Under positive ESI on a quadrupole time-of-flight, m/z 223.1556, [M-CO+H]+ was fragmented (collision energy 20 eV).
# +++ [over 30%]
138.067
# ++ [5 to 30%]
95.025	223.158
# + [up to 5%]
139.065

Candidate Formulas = C12H18N4O2 (+1.0 ppm), C12H26OS2 (+2.9 ppm), C10H23N2O3P (-5.6 ppm), C11H23ClN2O2 (-6.3 ppm), C11H22O6 (+6.4 ppm); 7 CHNOPSFCl formulas within 10 ppm
Formula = C12H18N4O2
Precursor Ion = C11H19N4O+
Smiles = CC(C)CC1C(=O)NCCN1C(=O)c1cn[nH]c1
